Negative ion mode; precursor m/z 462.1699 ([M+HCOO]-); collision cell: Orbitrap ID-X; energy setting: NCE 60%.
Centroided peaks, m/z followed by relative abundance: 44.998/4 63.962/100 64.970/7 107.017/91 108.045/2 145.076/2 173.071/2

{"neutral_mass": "417.1722", "precursor_ion": "C22H28N3O6S-", "fragments": "107.017 C3H7O2S-, 64.970 HO2S-, 63.962 O2S-", "formula": "C21H27N3O4S", "rdbe": "10", "groups": "aniline nitrogen; sulfonamide; urea; benzene ring", "smiles": "CCCS(=O)(=O)N1CCCc2cc(NC(=O)Nc3ccccc3OCC)ccc21"}
